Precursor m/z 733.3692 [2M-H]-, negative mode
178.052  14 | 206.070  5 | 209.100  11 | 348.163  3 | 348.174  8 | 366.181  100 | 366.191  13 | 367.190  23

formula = C21H25N3O3
groups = amide, phenol, aniline nitrogen, benzene ring, pyrrolidine
smiles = CC(=O)Nc1ccc(O)c(C(=O)N(C)Cc2ccccc2N2CCCC2)c1
instrument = Bruker timsTOF Pro 2
collision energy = 60 eV
